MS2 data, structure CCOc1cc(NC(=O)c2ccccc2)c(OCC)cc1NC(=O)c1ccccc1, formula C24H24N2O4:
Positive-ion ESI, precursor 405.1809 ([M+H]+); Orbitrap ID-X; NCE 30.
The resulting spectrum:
mass	height
95.049	0.02
105.033	1.00
179.081	0.04
254.104	0.04
283.144	0.06
300.146	0.05
